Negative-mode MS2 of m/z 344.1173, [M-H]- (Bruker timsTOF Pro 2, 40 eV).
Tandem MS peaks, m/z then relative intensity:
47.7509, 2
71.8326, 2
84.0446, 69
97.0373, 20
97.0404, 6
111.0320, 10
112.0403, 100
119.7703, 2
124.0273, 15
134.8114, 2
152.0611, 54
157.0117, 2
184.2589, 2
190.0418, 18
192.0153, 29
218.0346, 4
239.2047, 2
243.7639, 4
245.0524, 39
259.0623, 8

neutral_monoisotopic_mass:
345.1244
Assign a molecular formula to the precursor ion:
C18H19ClN3O2-
Base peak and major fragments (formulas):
97.0404 C4H5N2O-, 84.0446 C4H6NO-
Give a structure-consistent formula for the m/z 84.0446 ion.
C4H6NO-
Which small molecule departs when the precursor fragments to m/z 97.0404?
C14H14ClNO
State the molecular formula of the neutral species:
C18H20ClN3O2
Unsaturation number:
10
What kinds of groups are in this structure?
urea; benzene ring; aryl chloride
Canonical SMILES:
C1C=C(c2cccc(Cl)c2)CCN1C(=O)Nc1c(C)noc1CC
Name:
4-(3-chlorophenyl)-N-(5-ethyl-3-methyl-1,2-oxazol-4-yl)-1,2,3,6-tetrahydropyridine-1-carboxamide
